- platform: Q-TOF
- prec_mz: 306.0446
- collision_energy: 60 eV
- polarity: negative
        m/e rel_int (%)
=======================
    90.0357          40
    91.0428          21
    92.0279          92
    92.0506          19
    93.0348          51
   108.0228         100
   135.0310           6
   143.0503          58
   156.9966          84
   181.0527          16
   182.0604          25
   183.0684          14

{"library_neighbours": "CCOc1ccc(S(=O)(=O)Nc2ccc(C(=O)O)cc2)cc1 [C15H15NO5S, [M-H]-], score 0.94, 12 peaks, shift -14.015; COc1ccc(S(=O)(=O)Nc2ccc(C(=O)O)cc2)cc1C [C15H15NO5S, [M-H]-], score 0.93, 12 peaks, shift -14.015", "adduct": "[M-H]-", "neutral_mass": "307.0514", "candidate_formulas": "C14H13NO5S (+1.4 ppm), C8H11F5N3O2P (+3.2 ppm), C7H16ClFN3O5P (+6.1 ppm), C11H15Cl2N3O3 (+9.2 ppm); 63 CHNOPSFCl formulas within 10 ppm", "formula": "C14H13NO5S", "rdbe": "9", "smiles": "COc1ccc(S(=O)(=O)Nc2ccc(C(=O)O)cc2)cc1", "name": "4-(4-methoxybenzenesulfonamido)benzoic acid"}
